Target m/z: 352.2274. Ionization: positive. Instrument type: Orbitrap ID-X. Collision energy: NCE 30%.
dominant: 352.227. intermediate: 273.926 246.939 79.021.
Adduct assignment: [M+Na]+. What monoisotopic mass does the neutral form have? 329.2386. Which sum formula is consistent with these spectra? C17H35NO3Si. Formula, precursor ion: C17H35NNaO3Si+. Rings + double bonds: 2. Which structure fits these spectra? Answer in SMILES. CC=CC(CC(=O)N(C)OC)O[Si](C(C)C)(C(C)C)C(C)C.
